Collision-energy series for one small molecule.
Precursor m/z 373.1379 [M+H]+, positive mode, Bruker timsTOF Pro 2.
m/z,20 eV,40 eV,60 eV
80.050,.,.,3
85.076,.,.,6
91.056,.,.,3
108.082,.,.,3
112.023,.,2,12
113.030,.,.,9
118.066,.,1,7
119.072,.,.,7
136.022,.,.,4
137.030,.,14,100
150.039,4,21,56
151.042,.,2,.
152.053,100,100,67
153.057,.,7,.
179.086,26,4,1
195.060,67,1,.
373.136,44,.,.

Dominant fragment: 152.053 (C8H10NS+) at low energy, 137.030 (C7H7NS+) at high energy.
Which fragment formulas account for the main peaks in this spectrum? 195.060 C9H11N2OS+, 152.053 C8H10NS+, 150.039 C8H8NS+, 137.030 C7H7NS+, 112.023 C5H6NS+
Neutral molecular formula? C15H24N4O3S2
Structure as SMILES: Cc1csc(C(NC(=O)N2CCN(S(C)(=O)=O)C(C)C2)C2CC2)n1
